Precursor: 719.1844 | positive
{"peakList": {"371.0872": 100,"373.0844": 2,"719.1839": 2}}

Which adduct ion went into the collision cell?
[2M+Na]+
Which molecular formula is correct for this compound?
C17H20N2O2S2
MS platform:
Bruker timsTOF Pro 2
CE:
20 eV
CCS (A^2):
259.1
